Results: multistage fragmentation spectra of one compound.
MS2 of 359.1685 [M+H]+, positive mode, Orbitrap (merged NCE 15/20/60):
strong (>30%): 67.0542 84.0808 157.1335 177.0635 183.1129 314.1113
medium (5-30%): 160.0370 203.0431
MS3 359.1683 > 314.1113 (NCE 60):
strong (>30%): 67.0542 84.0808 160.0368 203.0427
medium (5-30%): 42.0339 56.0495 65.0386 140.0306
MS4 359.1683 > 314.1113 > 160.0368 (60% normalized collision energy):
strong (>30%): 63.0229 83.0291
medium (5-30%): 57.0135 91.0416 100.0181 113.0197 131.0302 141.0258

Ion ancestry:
C16H22F3N4O2+ -(C2H7N)-> C14H15F3N3O2+ -(C7H10N2O2)-> C7H5F3N+
FORMULA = C16H21F3N4O2
SMILES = CCNC(=O)C1(CNC(=O)NCc2cnccc2C(F)(F)F)CCC1
